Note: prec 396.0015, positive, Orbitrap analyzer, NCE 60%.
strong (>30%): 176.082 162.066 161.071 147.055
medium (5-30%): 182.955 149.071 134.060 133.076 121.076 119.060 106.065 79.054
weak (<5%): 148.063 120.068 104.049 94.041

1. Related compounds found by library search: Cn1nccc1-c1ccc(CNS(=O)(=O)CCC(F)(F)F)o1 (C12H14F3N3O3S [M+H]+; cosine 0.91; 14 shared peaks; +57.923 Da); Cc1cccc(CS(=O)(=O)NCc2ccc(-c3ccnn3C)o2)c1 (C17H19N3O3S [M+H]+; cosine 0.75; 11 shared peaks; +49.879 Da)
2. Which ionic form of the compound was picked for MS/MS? [M+H]+
3. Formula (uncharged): C15H14BrN3O3S
4. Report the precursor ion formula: C15H15BrN3O3S+
5. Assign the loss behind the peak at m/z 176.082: C6H5BrO2S
6. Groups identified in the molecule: sulfonamide; benzene ring; furan; pyrazole; aryl bromide
7. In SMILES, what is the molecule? Cn1nccc1-c1ccc(CNS(=O)(=O)c2ccccc2Br)o1
